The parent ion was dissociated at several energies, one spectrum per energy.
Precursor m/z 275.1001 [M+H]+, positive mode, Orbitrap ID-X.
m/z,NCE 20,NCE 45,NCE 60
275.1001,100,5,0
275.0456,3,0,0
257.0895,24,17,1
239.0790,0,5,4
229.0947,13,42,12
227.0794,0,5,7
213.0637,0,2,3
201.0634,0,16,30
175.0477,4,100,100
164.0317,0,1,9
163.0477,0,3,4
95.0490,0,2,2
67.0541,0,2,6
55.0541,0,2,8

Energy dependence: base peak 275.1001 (C12H14F3N2O2+) at low CE -> 175.0477 (C7H6F3N2+) at high CE.
{"fragments": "257.0895 C12H12F3N2O+, 229.0947 C11H12F3N2+, 201.0634 C9H8F3N2+, 175.0477 C7H6F3N2+", "formula": "C12H13F3N2O2", "smiles": "c1cc(N2CCC(C(=O)O)CC2)ncc1C(F)(F)F"}
